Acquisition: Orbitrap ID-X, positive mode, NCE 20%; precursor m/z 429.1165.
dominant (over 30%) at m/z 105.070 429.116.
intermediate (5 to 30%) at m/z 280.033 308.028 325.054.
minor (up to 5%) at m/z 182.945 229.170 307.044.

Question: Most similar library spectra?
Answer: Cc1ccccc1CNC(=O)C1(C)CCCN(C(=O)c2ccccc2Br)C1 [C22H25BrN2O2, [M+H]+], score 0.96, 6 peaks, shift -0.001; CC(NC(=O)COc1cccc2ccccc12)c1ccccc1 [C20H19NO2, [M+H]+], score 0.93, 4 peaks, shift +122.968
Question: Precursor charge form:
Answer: [M+H]+
Question: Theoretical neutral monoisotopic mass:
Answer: 428.1099
Question: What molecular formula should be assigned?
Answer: C22H25BrN2O2
Question: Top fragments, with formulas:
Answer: 325.054 C14H18BrN2O2+; 308.028 C14H15BrNO2+; 280.033 C13H15BrNO+; 105.070 C8H9+
Question: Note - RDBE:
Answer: 11
Question: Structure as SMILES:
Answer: Cc1ccc(CNC(=O)C2(C)CCCN(C(=O)c3cccc(Br)c3)C2)cc1
